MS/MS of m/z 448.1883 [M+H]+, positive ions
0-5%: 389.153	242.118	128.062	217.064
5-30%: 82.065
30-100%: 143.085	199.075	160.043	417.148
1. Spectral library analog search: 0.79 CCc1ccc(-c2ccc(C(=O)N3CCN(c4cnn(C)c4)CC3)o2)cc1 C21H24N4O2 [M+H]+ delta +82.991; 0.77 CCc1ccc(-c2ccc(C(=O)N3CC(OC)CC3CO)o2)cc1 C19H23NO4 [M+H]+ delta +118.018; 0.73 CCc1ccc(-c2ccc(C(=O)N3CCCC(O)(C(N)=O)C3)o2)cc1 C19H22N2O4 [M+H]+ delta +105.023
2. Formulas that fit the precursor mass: C13H29N5O12 (-0.6 ppm), C17H30ClN7O3S (-2.0 ppm), C22H29N3O5S (-4.0 ppm); 86 CHNOPSFCl formulas within 5 ppm
3. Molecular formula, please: C22H29N3O5S
4. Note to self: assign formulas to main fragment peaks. 199.075 C13H11O2+, 160.043 C6H10NO2S+, 143.085 C11H11+
5. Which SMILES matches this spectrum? CCc1ccc(-c2ccc(C(=O)N(CC(=O)NC)CC3CCN(S(C)(=O)=O)C3)o2)cc1
6. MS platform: Orbitrap ID-X
7. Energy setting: merged NCE 15/20/60
